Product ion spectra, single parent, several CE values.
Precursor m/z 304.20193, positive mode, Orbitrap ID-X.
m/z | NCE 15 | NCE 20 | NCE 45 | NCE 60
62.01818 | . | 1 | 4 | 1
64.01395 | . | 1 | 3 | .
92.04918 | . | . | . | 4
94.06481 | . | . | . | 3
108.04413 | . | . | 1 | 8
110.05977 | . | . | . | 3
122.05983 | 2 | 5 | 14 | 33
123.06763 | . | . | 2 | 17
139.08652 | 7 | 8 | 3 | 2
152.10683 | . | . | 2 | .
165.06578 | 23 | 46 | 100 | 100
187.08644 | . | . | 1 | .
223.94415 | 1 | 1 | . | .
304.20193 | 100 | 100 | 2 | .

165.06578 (C8H9N2O2+) becomes the base peak at high energy, while 304.20193 (C17H26N3O2+) holds that role at low energy.
Identify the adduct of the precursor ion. [M+H]+
Top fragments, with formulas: 165.06578 C8H9N2O2+, 123.06763 C7H9NO+, 122.05983 C7H8NO+
What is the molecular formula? C17H25N3O2
Output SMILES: COc1ccncc1CNC(=O)NC1CC1C1CCCCC1
